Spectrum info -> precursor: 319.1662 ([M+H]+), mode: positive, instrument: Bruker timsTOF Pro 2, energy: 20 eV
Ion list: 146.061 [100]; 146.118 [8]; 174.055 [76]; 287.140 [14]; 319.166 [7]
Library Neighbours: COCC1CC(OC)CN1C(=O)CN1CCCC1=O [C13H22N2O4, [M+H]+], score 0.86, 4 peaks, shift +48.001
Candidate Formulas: C20H21F3 (-1.9 ppm), C17H22N2O4 (+3.0 ppm), C17H23ClN4 (-6.9 ppm), C16H25F2O2P (+9.1 ppm); 35 CHNOPSFCl formulas within 10 ppm
Formula: C17H22N2O4
Rdbe: 8
Smiles: COCCC1COCCN1C(=O)CN1Cc2ccccc2C1=O
